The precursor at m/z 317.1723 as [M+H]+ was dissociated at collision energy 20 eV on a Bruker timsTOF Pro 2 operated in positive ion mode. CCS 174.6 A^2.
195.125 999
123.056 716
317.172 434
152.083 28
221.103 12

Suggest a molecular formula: C15H20N6O2. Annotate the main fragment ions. 195.125 C9H15N4O+, 123.056 C6H7N2O+. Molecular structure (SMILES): c1(N2CCN(C(=O)c3cn[nH]c3CC)CC2)nccc(OC)n1.
